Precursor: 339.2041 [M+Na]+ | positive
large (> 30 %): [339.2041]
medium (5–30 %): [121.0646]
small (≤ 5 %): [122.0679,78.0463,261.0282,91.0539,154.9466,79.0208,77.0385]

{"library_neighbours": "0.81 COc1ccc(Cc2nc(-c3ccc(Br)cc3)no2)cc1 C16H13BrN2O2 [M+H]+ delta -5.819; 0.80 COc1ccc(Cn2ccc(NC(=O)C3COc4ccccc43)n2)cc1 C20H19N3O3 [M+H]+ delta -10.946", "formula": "C19H28N2O2", "diagnostic_ions": "91.0539 = benzyl/tropylium", "smiles": "CC(C)(C)C(=O)NCCC(=O)N1CCCC1Cc1ccccc1", "instrument": "Orbitrap ID-X, MSn scans merged into one pseudo-MS2", "collision_energy": "merged NCE 20/40/45/60"}
